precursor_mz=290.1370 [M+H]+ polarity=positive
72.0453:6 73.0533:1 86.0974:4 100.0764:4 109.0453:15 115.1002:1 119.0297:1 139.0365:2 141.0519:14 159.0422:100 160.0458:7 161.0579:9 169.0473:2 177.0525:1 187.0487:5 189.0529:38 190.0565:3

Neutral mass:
289.1290
Formulas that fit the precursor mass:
C6H21Cl2N9 (+0.1 ppm), C14H18F3NO2 (+2.6 ppm), C9H19ClF3N5 (+5.6 ppm), C9H21F2N3O3S (+8.8 ppm); 24 CHNOPSFCl formulas within 10 ppm
Predicted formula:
C14H18F3NO2
Which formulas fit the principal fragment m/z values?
189.0529 C9H8F3O+, 161.0579 C8H8F3+, 159.0422 C8H6F3+, 100.0764 C5H10NO+, 72.0453 C3H6NO+
Name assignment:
2-[2-methyl-4-(trifluoromethyl)phenoxy]-N-(2-methylpropyl)acetamide
Suggested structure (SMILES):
C(=O)(COc1ccc(C(F)(F)F)cc1C)NCC(C)C
MS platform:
Bruker timsTOF Pro 2
Collision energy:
40 eV
Collision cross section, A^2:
171.7
